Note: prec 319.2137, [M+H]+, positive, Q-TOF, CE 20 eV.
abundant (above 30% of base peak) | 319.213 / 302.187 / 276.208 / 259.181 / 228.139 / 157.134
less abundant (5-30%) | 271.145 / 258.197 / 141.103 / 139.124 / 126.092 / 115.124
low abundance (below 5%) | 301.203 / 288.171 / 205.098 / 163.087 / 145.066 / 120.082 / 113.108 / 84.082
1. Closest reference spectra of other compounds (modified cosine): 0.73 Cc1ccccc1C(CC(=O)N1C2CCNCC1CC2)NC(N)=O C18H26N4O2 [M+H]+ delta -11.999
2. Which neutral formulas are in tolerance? C10H26N10S (+0.5 ppm), C17H26N4O2 (+2.7 ppm), C12H26F4N4O (+6.8 ppm), C12H24F2N8 (-8.7 ppm); 14 CHNOPSFCl formulas within 10 ppm
3. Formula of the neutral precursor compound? C17H26N4O2
4. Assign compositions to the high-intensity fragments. 276.208 C16H26N3O+; 259.181 C16H23N2O+; 228.139 C15H18NO+
5. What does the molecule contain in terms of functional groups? amide, secondary amine, urea, benzene ring, pyrrolidine
6. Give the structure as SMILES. CNCC1CCCN1C(=O)CC(NC(N)=O)c1cccc(C)c1
7. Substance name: (3-{2-[(methylamino)methyl]pyrrolidin-1-yl}-1-(3-methylphenyl)-3-oxopropyl)urea
